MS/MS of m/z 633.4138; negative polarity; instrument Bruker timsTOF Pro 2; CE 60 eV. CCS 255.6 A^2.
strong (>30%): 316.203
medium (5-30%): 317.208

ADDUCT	[2M-H]-
FORMULA	C18H27N3O2
FRAGMENTS	316.203 C18H26N3O2-
